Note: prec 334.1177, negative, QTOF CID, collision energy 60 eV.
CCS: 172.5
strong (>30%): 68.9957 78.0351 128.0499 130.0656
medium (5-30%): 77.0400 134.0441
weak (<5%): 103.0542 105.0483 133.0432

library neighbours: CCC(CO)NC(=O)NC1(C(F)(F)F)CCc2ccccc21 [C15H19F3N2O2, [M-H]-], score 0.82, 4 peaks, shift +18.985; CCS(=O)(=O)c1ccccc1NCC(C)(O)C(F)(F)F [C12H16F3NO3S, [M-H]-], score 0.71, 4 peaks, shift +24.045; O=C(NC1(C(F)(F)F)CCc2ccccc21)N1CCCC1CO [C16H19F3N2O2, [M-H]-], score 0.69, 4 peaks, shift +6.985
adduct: [M-H]-
neutral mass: 335.1245
formula: C17H16F3N3O
fragments: 130.0656 C9H8N-, 128.0499 C9H6N-, 78.0351 C5H4N-, 77.0400 C6H5-, 68.9957 CF3-
smiles: O=C(NCc1cccnc1)NC1(C(F)(F)F)CCc2ccccc21
